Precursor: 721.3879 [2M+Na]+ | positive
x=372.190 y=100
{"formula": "C18H27N3O4", "instrument": "Bruker timsTOF Pro 2", "collision_energy": "40 eV", "ccs": "263.4"}
